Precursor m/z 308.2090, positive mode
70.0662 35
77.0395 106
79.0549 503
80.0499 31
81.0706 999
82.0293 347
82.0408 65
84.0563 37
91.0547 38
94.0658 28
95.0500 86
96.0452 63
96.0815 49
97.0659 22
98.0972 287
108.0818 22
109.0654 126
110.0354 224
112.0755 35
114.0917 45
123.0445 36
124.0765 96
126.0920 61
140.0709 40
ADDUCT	[M+H]+
NEUTRAL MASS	307.2008
FORMULA	C15H25N5O2
FRAGMENTS	82.0293 C4H4NO+; 81.0706 C6H9+; 79.0549 C6H7+
GROUPS	amide, urea, piperidine, pyrazole
SMILES	CC1CCC(C(N)=O)CN1C(=O)Nc1cnn(C(C)(C)C)c1
INSTRUMENT	Bruker timsTOF Pro 2
COLLISION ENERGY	60 eV
CCS	180.2
